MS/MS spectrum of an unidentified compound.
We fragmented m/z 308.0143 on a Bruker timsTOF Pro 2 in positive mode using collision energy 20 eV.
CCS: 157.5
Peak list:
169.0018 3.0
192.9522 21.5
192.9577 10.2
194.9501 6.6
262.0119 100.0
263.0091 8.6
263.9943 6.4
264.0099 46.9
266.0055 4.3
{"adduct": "[M+H]+", "neutral_mass": "307.0081", "precursor_ion": "C11H12ClFNO4S+", "fragments": "262.0119 C10H10ClFNO2S+, 192.9522 C6H3ClFO2S+", "neutral_losses": "CH2O2 (formic acid (or H2O + CO)) to 262.0119", "formula": "C11H11ClFNO4S", "rdbe": "6", "groups": "carboxylic acid, sulfonamide, benzene ring, pyrrolidine, aryl fluoride, aryl chloride", "smiles": "N1(S(=O)(=O)c2ccc(F)c(Cl)c2)CCCC1C(=O)O", "name": "1-(3-chloro-4-fluorobenzenesulfonyl)pyrrolidine-2-carboxylic acid"}
